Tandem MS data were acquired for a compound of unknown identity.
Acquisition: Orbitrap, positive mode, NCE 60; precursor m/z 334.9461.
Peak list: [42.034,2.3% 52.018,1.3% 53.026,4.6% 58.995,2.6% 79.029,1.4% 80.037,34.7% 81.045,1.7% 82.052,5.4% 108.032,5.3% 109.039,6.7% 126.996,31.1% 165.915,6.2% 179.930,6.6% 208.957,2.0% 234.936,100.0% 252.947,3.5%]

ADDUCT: [M+H]+
FORMULA: C8H7IN4OS
SMILES: Cn1ncc(I)c1C(=O)Nc1nccs1
NAME: 4-iodo-1-methyl-N-(1,3-thiazol-2-yl)-1H-pyrazole-5-carboxamide
